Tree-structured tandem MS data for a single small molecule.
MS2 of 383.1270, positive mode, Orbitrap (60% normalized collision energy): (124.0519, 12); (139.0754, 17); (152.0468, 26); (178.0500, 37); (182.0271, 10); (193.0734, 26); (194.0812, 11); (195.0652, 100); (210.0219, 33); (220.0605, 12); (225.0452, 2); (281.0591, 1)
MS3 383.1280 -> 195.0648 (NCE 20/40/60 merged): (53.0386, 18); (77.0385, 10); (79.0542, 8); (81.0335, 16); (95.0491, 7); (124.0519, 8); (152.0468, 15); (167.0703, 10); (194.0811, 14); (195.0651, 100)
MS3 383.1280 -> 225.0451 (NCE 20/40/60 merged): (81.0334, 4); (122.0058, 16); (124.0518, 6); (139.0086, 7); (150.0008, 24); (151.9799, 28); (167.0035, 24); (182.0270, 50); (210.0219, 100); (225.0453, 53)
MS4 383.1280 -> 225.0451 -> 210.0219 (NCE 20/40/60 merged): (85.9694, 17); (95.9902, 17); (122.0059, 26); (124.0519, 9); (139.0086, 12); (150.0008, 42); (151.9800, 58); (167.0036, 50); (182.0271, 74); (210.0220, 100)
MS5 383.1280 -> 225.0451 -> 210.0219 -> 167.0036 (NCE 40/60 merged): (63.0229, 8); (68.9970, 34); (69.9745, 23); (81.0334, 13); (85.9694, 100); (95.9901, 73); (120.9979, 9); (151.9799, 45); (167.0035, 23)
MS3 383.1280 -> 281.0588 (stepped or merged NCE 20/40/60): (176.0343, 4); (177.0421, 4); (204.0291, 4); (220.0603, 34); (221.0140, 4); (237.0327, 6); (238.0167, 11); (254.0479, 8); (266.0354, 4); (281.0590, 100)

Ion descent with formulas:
C17H23N2O6S+ -(C5H10O2)-> C12H13N2O4S+
Which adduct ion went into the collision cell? [M+H]+
Molecular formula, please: C17H22N2O6S
Report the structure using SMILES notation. CCCCOC(=O)CSc1nnc(-c2cc(OC)c(OC)c(OC)c2)o1
